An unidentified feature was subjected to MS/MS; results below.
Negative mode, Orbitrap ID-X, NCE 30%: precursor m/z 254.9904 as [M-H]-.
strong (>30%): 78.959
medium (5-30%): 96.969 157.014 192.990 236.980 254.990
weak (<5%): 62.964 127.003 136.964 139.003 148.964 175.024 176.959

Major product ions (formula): 236.980 C6H6O8P-, 192.990 C5H6O6P-, 157.014 C6H5O5-, 96.969 H2O4P-, 78.959 O3P-. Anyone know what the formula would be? C6H9O9P. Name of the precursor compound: L-Ascorbic acid 2-phosphate. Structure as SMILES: O=C1OC(C(O)CO)C(O)=C1OP(=O)(O)O.
